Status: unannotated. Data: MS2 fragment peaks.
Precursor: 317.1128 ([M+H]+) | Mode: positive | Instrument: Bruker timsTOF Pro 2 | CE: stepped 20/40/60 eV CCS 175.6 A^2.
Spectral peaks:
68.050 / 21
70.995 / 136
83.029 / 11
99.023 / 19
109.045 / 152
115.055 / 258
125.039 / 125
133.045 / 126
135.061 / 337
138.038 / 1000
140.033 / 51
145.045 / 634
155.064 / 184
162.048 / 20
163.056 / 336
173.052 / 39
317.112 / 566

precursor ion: C17H18FN2OS+
fragments: 163.056 C10H8FO+, 145.045 C10H6F+, 135.061 C9H8F+
formula: C17H17FN2OS
rdbe: 10
groups: amide; benzene ring; thiazole; aryl fluoride
smiles: O=C(NCc1csc(C2CC2)n1)C1CC1c1ccccc1F
